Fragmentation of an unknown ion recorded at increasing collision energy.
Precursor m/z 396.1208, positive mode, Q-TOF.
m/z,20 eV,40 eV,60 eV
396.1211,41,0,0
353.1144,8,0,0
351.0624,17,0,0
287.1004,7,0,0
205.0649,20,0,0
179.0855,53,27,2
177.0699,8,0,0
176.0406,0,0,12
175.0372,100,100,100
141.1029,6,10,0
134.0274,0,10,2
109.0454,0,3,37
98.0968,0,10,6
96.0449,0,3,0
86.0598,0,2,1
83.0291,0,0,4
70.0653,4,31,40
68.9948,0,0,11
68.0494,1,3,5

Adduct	[M+H]+
Fragments	351.0624 C13H14F3N2O4S+; 175.0372 C8H6F3O+; 134.0274 C4H8NO2S+; 70.0653 C4H8N+; 68.9948 CF3+
Formula	C15H20F3N3O4S
Smiles	CCNS(=O)(=O)C1CCN(C(=O)NCc2ccc(OC(F)(F)F)cc2)C1
Name	3-(ethylsulfamoyl)-N-{[4-(trifluoromethoxy)phenyl]methyl}pyrrolidine-1-carboxamide
